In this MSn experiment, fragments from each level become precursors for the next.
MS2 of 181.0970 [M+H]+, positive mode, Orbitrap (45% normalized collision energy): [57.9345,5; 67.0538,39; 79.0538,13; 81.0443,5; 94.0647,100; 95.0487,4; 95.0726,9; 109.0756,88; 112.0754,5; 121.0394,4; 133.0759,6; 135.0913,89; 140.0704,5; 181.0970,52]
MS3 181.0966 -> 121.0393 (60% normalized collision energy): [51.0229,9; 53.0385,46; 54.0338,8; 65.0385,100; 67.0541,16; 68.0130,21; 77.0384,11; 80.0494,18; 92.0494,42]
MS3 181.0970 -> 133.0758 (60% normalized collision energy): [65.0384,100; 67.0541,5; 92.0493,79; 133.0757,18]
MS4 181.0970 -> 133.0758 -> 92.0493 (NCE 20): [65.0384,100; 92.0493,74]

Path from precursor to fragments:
C9H13N2O2+ -(C3H8O)-> C6H5N2O+
C9H13N2O2+ -(CH4O2)-> C8H9N2+ -(C2H3N)-> C6H6N+
1. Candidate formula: C9H12N2O2
2. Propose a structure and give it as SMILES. Cc1nc2c([nH]1)CC(C(=O)O)CC2
